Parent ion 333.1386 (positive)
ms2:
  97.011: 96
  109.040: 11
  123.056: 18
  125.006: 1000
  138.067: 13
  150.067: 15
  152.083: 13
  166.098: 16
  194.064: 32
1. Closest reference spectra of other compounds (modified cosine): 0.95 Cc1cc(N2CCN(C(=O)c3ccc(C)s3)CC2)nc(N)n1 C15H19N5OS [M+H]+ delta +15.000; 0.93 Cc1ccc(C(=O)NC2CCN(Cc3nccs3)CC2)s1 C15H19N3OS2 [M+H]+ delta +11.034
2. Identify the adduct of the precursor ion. [M+H]+
3. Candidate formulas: C16H20N4O2S (+1.9 ppm), C11H15F3N8O (-2.3 ppm), C14H27Cl2FO3 (-2.4 ppm), C9H20F3N6O2P (-7.3 ppm), C10H20ClF3N6O (-7.8 ppm); 65 CHNOPSFCl formulas within 10 ppm
4. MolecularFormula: C16H20N4O2S
5. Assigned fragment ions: 194.064 C10H12NOS+; 125.006 C6H5OS+; 97.011 C5H5S+
6. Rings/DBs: 9
7. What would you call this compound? 2-methoxy-4-methyl-6-[4-(5-methylthiophene-2-carbonyl)piperazin-1-yl]pyrimidine
8. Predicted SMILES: O=C(c1ccc(C)s1)N1CCN(c2cc(C)nc(OC)n2)CC1
9. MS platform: Bruker timsTOF Pro 2
10. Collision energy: 60 eV
11. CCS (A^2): 178.0
